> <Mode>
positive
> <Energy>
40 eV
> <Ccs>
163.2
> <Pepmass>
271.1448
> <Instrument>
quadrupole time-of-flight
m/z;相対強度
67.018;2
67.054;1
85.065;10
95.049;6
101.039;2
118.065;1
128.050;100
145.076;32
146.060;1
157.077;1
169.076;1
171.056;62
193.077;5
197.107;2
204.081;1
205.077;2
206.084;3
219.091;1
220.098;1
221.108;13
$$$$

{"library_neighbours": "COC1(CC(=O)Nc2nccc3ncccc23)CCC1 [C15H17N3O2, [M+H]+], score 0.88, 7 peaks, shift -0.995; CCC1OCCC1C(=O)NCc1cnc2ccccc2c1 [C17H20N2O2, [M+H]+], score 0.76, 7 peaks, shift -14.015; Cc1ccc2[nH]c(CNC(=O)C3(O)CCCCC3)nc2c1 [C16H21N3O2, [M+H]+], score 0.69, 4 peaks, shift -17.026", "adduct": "[M+H]+", "neutral_mass": "270.1368", "formula": "C16H18N2O2", "precursor_ion": "C16H19N2O2+", "groups": "amide; methoxy; benzene ring; pyridine", "smiles": "COC1(CC(=O)Nc2cc3ccccc3cn2)CCC1"}
